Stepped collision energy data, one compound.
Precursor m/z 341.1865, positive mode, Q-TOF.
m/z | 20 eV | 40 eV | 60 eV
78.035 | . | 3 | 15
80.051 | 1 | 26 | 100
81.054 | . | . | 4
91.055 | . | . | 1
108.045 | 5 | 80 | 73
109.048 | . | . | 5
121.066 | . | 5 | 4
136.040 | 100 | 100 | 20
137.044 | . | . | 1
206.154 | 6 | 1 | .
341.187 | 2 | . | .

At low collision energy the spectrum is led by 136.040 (C7H6NO2+); at high energy, 80.051 (C5H6N+) takes over.
ADDUCT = [M+H]+
FRAGMENTS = 136.040 C7H6NO2+, 108.045 C6H6NO+, 80.051 C5H6N+, 78.035 C5H4N+
FORMULA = C20H24N2O3
NAME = 1-{2-[2-(4-methoxyphenyl)azepan-1-yl]-2-oxoethyl}-1,2-dihydropyridin-2-one
SMILES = COc1ccc(C2CCCCCN2C(=O)Cn2ccccc2=O)cc1
